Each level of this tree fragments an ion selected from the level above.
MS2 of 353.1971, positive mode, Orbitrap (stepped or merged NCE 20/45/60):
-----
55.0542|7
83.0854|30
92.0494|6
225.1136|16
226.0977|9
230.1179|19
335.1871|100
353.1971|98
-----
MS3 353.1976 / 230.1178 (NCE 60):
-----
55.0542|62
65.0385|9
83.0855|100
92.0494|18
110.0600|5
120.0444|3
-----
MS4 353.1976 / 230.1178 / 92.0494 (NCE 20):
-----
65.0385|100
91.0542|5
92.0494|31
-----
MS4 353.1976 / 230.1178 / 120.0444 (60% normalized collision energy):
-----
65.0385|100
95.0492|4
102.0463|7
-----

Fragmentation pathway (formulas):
C20H25N4O2+, minus C6H9N3 gives C14H16NO2+, minus C8H10O2 gives C6H6N+
C20H25N4O2+, minus C6H9N3 gives C14H16NO2+, minus C7H10O gives C7H6NO+
Adduct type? [M+H]+. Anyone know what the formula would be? C20H24N4O2. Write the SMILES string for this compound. O=C(Nc1cc2n(n1)CCC2)c1cccc(NC(=O)C2CCCCC2)c1.
